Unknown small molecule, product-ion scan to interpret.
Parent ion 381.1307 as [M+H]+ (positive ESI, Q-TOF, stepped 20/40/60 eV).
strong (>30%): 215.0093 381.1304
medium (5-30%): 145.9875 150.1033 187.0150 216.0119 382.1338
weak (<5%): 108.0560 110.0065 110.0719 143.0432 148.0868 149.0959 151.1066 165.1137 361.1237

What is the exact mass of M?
380.1231
Looking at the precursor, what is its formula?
C16H19F2N6OS+
Assign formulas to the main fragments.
361.1237 C16H18FN6OS+; 215.0093 C8H5F2N2OS+; 187.0150 C7H5F2N2S+
Propose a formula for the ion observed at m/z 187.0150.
C7H5F2N2S+
Which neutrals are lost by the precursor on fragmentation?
FH (hydrogen fluoride) to 361.1237
Determine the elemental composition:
C16H18F2N6OS
DBE:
10
Notes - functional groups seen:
amide; aniline nitrogen; pyrrolidine; thiophene; pyrazole
Putative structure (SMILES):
Cn1cc(N2CCC(NC(=O)c3cc4c(C(F)F)nn(C)c4s3)C2)cn1
